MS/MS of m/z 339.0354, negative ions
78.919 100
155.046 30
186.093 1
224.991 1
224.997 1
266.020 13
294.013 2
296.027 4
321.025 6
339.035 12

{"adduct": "[M-H]-", "neutral_mass": "340.0423", "formula": "C14H17BrN2O3", "diagnostic_ions": "78.919 = bromide", "smiles": "CCc1ccc(Br)cc1C(=O)NC1(C(N)=O)CCOC1", "instrument": "Bruker timsTOF Pro 2", "collision_energy": "40 eV", "ccs": "169.6"}
